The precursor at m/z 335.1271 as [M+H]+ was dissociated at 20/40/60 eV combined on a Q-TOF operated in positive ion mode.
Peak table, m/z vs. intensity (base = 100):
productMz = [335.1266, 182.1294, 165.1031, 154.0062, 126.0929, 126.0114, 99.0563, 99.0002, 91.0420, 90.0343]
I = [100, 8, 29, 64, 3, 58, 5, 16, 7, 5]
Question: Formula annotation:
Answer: C16H19ClN4O2
Question: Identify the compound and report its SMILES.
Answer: Cc1nnc(CC2CCC(NC(=O)c3cncc(Cl)c3C)C2)o1
Question: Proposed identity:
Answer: 5-chloro-4-methyl-N-[(1S,3R)-3-[(5-methyl-1,3,4-oxadiazol-2-yl)methyl]cyclopentyl]pyridine-3-carboxamide
